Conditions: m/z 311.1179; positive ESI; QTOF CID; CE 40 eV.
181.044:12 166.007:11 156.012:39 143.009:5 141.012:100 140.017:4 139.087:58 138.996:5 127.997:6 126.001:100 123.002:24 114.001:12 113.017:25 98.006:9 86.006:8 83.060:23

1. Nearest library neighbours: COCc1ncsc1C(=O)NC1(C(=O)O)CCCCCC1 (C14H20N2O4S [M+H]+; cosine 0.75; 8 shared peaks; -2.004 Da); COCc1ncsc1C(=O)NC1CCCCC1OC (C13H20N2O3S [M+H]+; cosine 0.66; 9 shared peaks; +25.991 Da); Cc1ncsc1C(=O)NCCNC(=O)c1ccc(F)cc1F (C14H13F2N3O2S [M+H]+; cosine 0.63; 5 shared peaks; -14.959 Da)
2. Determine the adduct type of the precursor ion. [M+H]+
3. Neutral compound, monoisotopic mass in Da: 310.1100
4. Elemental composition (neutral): C13H18N4O3S
5. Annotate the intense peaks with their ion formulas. 156.012 C6H6NO2S+; 141.012 C5H5N2OS+; 139.087 C7H11N2O+; 126.001 C5H4NOS+; 113.017 C4H5N2S+
6. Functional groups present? amide; methoxy; thiazole
7. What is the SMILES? CCc1nc(C(C)(C)NC(=O)c2scnc2COC)no1
